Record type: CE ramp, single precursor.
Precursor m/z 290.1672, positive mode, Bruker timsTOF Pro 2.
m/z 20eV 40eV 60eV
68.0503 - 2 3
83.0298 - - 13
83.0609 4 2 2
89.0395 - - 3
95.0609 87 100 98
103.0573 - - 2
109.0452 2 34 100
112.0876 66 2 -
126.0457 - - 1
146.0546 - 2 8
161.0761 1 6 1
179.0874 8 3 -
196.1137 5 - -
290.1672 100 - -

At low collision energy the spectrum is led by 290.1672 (C16H21FN3O+); at high energy, 109.0452 (C7H6F+) takes over.
Ionization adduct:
[M+H]+
Which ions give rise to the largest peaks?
112.0876 C5H10N3+; 109.0452 C7H6F+; 95.0609 C5H7N2+
Which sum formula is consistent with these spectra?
C16H20FN3O
What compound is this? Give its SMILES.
Cc1c[nH]c(CNC(=O)CC(C)Cc2cccc(F)c2)n1
